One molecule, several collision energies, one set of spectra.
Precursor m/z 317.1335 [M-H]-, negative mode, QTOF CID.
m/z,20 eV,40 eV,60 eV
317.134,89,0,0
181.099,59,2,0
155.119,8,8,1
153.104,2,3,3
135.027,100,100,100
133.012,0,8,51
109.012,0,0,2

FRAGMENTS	181.099 C9H13N2O2-, 135.027 C8H7S-, 133.012 C8H5S-
FORMULA	C17H22N2O2S
SMILES	CNC(=O)C1CCCCC1NC(=O)C1CSc2ccccc21
